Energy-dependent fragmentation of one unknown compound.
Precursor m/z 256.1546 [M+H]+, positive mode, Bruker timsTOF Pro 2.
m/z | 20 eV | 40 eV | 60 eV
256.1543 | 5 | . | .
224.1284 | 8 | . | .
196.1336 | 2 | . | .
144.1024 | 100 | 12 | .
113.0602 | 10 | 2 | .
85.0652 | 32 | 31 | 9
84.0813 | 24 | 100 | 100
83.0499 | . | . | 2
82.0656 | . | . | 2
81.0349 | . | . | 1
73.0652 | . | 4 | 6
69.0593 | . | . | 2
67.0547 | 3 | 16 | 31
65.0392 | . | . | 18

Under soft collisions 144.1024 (C7H14NO2+) leads; under hard collisions 84.0813 (C5H10N+) leads.
- Formula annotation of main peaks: 144.1024 C7H14NO2+, 85.0652 C5H9O+, 84.0813 C5H10N+, 67.0547 C5H7+, 65.0392 C5H5+
- Which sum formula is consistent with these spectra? C13H21NO4
- Any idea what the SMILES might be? COC(=O)C(C)N(C(=O)C1CCOCC1)C1CC1
